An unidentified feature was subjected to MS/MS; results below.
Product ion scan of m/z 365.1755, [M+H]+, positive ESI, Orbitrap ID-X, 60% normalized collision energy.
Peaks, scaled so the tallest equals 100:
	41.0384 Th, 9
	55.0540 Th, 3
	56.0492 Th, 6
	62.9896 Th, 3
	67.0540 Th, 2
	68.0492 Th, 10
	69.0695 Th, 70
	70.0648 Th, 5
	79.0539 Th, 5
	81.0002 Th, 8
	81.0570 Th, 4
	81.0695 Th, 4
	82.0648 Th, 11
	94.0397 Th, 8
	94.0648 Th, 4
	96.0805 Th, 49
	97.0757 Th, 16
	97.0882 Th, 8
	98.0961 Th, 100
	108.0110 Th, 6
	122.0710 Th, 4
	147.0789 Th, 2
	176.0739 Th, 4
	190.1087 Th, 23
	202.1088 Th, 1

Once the [M+H]+ adduct is accounted for, M = 365.1755 - 1.0073 = 364.1682 Da.
Entry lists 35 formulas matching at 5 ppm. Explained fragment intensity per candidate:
C16H24N6O2S +0.2 ppm, 100%
C14H18F2N10 -0.5 ppm, 97%
C11H19F3N10O -3.6 ppm, 97%
C14H18F2N10 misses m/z 62.9896; C16H24N6O2S gets it as CH3OS+.
Fragment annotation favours C16H24N6O2S, with a +0.2 ppm error and RDBE of 8.
Main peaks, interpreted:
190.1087 C9H12N5+, loss of C7H13NO2S
98.0961 C6H12N+, loss of C10H13N5O2S
97.0757 C5H9N2+, loss of C11H16N4O2S
96.0805 C6H10N+, loss of C10H15N5O2S
94.0397 C4H4N3+, loss of C12H21N3O2S
82.0648 C5H8N+, loss of C11H17N5O2S
69.0695 C5H9+, loss of C11H16N6O2S
68.0492 C4H6N+, loss of C12H19N5O2S
41.0384 C3H5+, loss of C13H20N6O2S
Verdict: Cc1cc(C)n(-c2ccnc(NC3CCN(S(C)(=O)=O)CC3C)n2)n1 (formula C16H24N6O2S).
